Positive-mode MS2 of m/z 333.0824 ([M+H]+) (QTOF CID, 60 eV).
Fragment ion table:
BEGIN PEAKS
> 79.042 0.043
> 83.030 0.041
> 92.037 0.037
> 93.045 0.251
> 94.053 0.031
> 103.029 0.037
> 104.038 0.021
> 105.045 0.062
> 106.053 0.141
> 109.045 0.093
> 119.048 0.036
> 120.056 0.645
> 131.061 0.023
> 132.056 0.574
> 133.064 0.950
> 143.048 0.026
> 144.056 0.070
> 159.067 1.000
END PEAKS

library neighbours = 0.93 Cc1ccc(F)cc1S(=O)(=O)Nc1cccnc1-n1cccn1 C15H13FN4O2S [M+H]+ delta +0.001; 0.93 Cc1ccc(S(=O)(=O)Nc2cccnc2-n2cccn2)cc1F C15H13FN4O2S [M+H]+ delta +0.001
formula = C15H13FN4O2S
fragments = 144.056 C8H6N3+; 109.045 C7H6F+; 94.053 C5H6N2+; 92.037 C5H4N2+
diagnostic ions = 109.045 = fluorobenzyl
name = 4-fluoro-2-methyl-N-[2-(1H-pyrazol-1-yl)pyridin-3-yl]benzene-1-sulfonamide
smiles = Cc1cc(F)ccc1S(=O)(=O)Nc1cccnc1-n1cccn1
